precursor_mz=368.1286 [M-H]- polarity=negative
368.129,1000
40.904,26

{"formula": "C16H23N3O5S", "rdbe": "7", "instrument": "Orbitrap ID-X", "collision_energy": "NCE 20"}
